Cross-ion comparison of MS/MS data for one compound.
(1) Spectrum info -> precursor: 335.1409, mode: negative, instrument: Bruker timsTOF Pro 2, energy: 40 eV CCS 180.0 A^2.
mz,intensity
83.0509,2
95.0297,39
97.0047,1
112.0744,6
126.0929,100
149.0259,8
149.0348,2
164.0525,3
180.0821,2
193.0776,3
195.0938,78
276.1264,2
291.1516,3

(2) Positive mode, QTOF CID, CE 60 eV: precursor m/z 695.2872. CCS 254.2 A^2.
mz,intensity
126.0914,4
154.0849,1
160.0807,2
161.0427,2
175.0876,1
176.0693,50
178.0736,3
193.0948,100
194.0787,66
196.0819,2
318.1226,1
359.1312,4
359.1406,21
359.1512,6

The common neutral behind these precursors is 336.1482 from 335.1409 as [M-H]-, 336.1490 from 695.2872 as [2M+Na]+.
Which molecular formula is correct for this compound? C17H21FN2O4. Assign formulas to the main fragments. from the [2M+Na]+ precursor, 194.0787 C8H13NNaO3+, 193.0948 C8H14N2NaO2+, 126.0914 C7H12NO+. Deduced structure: C(C)(NC(=O)CN1CCCCCC1=O)(C(=O)O)c1ccc(F)cc1. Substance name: 2-(4-fluorophenyl)-2-[2-(2-oxoazepan-1-yl)acetamido]propanoic acid.
